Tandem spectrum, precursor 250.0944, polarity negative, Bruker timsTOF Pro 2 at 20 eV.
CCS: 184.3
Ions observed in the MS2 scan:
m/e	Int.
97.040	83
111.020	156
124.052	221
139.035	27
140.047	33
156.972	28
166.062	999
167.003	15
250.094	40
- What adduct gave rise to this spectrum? [M-H]-
- Empirical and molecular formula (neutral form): C10H13N5O3
- Which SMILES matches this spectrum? Cc1noc(C(C)NC(=O)Nc2cc(C)on2)n1
